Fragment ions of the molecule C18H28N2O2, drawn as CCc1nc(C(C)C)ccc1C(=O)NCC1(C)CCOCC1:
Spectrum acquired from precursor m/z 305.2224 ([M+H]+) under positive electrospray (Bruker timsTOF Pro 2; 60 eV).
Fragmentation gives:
132.0819	999
160.0769	853
134.0974	830
133.0893	668
148.1132	657
176.1082	536
161.0838	449
177.1048	304
CCS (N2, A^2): 183.1
